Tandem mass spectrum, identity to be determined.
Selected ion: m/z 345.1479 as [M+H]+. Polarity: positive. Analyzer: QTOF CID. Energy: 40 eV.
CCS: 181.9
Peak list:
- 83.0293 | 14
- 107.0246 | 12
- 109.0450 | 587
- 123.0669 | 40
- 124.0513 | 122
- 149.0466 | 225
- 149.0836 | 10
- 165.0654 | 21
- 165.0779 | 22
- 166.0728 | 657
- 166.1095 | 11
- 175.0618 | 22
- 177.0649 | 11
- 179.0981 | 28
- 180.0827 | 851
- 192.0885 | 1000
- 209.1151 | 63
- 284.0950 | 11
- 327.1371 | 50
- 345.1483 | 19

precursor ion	C16H18FN6O2+
fragments	209.1151 C8H13N6O+, 192.0885 C8H10N5O+, 180.0827 C10H11FNO+, 166.0728 C6H8N5O+, 109.0450 C7H6F+
formula	C16H17FN6O2
groups	amide, benzene ring, pyrazole, pyrimidine, aryl fluoride
smiles	Cn1ncc2c(=O)[nH]c(NCCNC(=O)Cc3ccc(F)cc3)nc21
